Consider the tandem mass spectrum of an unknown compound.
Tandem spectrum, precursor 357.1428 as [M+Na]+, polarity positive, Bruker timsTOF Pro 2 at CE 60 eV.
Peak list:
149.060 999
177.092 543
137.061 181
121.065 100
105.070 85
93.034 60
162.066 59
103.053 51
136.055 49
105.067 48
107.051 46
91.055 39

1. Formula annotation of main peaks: 177.092 C11H13O2+, 149.060 C9H9O2+, 137.061 C8H9O2+, 121.065 C8H9O+, 107.051 C7H7O+, 105.070 C8H9+, 103.053 C8H7+, 93.034 C6H5O+
2. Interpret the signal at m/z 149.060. C9H9O2+
3. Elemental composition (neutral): C17H22N2O5
4. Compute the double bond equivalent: 8
5. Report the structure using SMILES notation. N1(CCC(=O)NC(C)(C)c2ccc3c(c2)OCCO3)CCOC1=O
